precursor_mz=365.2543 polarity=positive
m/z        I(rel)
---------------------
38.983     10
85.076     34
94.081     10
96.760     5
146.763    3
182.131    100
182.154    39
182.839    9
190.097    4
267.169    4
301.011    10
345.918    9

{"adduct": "[M+H]+", "formula": "C19H32N4O3", "fragments": "190.097 C10H12N3O+; 182.154 C11H20NO+; 182.131 C9H16N3O+; 85.076 C4H9N2+", "groups": "tertiary amine; urea; piperazine", "smiles": "Cc1cc(CN2CCN(C(=O)NCC3CCOC3C(C)(C)C)CC2)on1", "instrument": "Bruker timsTOF Pro 2", "collision_energy": "20/40/60 eV combined", "ccs": "272.1"}
